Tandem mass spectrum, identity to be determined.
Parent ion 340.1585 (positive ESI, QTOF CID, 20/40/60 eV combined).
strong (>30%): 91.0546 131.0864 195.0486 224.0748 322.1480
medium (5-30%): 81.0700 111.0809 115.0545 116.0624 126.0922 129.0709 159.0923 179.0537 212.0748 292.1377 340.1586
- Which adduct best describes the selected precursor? [M+H]+
- What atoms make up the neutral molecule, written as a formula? C17H25NO4S
- Double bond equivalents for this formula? 6
- Which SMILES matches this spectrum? O=S(=O)(NCC1(CCO)CCOC1)c1ccc2c(c1)CCCC2
- Chemical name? N-{[3-(2-hydroxyethyl)oxolan-3-yl]methyl}-5,6,7,8-tetrahydronaphthalene-2-sulfonamide
